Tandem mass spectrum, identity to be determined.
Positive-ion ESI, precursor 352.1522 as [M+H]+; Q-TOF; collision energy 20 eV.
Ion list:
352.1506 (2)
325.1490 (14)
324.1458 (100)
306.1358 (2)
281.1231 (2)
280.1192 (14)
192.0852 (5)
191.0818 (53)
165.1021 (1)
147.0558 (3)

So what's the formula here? C17H17N7O2
Write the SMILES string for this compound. O=C(Nc1cccc(-n2cnnn2)c1)c1ccc(N2CCOCC2)nc1
